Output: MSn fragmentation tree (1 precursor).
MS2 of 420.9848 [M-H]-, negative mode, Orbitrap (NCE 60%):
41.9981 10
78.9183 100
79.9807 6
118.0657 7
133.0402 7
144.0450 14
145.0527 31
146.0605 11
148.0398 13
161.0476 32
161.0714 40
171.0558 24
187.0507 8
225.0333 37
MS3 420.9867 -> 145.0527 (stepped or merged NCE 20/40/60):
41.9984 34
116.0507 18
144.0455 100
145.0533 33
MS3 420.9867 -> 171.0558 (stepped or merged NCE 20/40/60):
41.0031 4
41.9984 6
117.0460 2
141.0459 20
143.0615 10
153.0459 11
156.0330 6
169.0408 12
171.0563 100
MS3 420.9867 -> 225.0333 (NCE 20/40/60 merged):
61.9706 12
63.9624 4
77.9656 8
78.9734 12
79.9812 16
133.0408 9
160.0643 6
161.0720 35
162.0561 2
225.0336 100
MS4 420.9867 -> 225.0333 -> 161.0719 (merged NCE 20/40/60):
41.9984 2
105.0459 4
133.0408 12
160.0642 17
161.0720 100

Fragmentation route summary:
C17H14BrN2O4S- -(C8H7BrNO3S)-> C9H7NO-
C17H14BrN2O4S- -(C8H5BrO)-> C9H9N2O3S-
Formula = C17H15BrN2O4S
Smiles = O=C1CCc2cc(S(=O)(=O)NC(=O)Cc3ccc(Br)cc3)ccc2N1
